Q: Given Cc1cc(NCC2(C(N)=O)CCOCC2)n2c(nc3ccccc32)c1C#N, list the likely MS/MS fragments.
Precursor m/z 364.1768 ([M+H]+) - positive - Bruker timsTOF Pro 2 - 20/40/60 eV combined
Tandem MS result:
194.0720 2 C12H8N3+
195.0801 6
207.0797 3
208.0867 3 C13H10N3+
233.0834 4 C14H9N4+
234.0906 2
235.0991 100 C14H11N4+
249.0776 5
364.1789 63 C20H22N5O2+
Collision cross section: 190.7
